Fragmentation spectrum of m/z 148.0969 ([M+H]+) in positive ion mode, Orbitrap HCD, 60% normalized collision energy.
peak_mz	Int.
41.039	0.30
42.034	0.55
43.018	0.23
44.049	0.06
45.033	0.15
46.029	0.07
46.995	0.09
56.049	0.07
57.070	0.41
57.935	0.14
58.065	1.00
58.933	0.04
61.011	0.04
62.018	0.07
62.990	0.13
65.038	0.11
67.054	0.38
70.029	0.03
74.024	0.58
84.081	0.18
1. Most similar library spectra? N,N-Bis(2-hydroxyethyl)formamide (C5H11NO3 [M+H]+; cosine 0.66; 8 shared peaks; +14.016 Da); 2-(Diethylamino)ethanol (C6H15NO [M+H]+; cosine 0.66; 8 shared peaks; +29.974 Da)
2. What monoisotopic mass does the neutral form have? 147.0895
3. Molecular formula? C6H13NO3
4. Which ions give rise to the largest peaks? 74.024 C2H4NO2+, 58.065 C3H8N+, 42.034 C2H4N+
5. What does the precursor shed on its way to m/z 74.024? C4H10O
6. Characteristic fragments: 57.070 = butyl cation
7. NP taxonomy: Amino acids and Peptides / Small peptides / Aminoacids
8. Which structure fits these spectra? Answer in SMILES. CC(O)C(C)C(N)C(=O)O
9. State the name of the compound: Hydroxyisoleucine
10. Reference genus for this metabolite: Trigonella
